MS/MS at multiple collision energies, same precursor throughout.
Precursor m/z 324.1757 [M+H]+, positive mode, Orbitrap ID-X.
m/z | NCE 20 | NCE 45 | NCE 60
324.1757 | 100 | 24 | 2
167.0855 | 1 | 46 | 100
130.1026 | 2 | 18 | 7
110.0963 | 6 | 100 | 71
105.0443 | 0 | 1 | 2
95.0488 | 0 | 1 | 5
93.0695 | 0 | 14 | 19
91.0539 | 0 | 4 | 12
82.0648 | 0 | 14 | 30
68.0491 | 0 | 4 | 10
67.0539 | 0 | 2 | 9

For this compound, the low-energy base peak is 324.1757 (C21H23FNO+) and the high-energy base peak is 167.0855 (C13H11+).
FRAGMENTS: 167.0855 C13H11+; 130.1026 C7H13FN+; 110.0963 C7H12N+; 93.0695 C7H9+; 91.0539 C7H7+; 82.0648 C5H8N+; 68.0491 C4H6N+
FORMULA: C21H22FNO
SMILES: O=C(Cc1ccc(-c2ccccc2)cc1)N1C2CCC1CC(F)C2
